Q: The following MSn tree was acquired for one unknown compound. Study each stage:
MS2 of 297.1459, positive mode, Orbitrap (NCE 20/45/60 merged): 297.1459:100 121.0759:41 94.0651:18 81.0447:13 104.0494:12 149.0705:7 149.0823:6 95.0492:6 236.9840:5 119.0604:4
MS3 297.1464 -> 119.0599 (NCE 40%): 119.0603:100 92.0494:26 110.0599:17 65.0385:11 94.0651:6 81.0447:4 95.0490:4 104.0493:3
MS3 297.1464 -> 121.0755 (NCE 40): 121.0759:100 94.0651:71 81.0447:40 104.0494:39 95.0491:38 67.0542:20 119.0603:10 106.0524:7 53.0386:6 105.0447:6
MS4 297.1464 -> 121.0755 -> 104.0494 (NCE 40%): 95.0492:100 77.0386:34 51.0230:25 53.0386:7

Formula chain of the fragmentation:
C15H17N6O+ -(C8H10N4O)-> C7H7N2+
C15H17N6O+ -(C8H8N4O)-> C7H9N2+ -(H3N)-> C7H6N+
- What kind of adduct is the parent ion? [M+H]+
- Assigned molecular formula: C15H16N6O
- Report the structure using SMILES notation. n12cncc1CC(C(=O)Nc1cnc3n[nH]c(C)c3c1)CC2
